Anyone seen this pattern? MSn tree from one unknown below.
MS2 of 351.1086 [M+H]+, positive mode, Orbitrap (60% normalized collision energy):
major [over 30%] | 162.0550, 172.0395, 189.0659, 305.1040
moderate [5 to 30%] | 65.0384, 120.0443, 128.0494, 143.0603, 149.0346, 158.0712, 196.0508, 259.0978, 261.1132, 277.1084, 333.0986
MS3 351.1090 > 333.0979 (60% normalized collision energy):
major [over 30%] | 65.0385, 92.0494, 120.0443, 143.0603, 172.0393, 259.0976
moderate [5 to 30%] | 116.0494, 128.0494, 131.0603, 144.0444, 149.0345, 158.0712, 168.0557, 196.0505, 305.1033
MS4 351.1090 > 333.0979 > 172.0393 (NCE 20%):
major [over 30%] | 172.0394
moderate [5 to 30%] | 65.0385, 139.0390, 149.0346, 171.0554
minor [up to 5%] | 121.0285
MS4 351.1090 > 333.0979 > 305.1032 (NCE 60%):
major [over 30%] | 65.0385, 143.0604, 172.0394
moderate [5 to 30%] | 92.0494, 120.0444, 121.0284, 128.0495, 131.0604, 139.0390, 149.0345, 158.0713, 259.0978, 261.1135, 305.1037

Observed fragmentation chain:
C18H15N4O4+ -(H2O)-> C18H13N4O3+ -(CO)-> C17H13N4O2+
1. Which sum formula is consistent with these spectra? C18H14N4O4
2. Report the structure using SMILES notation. C(=O)(O)c1cccc(Nc2nccc(Nc3ccc(C(=O)O)cc3)n2)c1
